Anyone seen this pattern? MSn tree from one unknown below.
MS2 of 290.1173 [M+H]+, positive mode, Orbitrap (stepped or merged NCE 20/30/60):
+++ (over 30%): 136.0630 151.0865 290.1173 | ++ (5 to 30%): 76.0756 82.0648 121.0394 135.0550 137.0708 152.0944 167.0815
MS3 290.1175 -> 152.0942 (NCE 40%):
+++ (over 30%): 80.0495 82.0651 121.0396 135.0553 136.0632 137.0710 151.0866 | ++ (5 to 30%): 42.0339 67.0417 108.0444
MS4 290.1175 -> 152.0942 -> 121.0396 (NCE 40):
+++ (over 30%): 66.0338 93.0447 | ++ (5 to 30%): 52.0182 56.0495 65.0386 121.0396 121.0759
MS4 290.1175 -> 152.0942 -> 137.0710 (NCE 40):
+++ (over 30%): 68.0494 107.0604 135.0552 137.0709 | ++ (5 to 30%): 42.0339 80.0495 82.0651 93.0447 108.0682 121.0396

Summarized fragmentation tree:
C11H20N3O4S+ -(C3H8NO3S)-> C8H12N2O+ -(C2H7)-> C6H5N2O+
C11H20N3O4S+ -(C3H8NO3S)-> C8H12N2O+ -(CH3)-> C7H9N2O+
{"formula": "C11H19N3O4S", "name": "N-ethyl-2-methoxy-5-[(2-methoxyethyl)amino]pyridine-4-sulfonamide", "smiles": "CCNS(=O)(=O)c1cc(OC)ncc1NCCOC"}
